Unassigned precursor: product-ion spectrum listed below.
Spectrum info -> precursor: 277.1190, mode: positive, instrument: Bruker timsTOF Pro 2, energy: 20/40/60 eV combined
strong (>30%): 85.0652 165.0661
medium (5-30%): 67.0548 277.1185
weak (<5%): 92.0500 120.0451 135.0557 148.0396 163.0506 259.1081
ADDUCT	[M+H]+
FORMULA	C14H16N2O4
SMILES	c12c(cccc1NC(=O)C1CCCCO1)NC(=O)CO2
